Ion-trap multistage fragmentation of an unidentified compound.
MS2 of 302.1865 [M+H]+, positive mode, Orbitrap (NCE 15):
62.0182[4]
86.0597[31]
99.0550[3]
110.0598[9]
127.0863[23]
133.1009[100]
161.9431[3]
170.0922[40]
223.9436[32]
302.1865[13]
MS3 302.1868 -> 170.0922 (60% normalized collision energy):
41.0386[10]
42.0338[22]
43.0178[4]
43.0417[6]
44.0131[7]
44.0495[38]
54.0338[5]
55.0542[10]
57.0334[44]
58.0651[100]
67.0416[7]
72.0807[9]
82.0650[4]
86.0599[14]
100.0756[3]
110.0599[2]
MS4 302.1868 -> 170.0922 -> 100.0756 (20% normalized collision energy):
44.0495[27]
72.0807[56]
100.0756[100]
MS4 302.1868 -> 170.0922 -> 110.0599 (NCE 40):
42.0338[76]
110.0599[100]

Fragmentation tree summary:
C17H24N3O2+ -(C10H12)-> C7H12N3O2+ -(CH4N2O)-> C6H8NO+
formula	C17H23N3O2
smiles	CCc1onc(C)c1NC(=O)NC(C)c1cc(C)cc(C)c1
